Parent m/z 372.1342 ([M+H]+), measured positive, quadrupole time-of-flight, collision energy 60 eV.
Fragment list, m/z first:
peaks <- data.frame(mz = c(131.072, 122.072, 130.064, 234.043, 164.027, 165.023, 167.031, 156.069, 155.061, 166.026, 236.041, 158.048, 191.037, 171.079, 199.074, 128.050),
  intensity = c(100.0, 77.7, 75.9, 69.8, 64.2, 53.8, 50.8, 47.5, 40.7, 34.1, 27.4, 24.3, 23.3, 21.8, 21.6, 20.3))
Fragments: 234.043 C11H9ClN3O+; 191.037 C10H8ClN2+; 156.069 C10H8N2+; 155.061 C10H7N2+; 122.072 C6H8N3+
Formula: C17H18ClN7O
Smiles: Cc1cc(NC(=O)NCCNc2cnccn2)nn1-c1ccccc1Cl
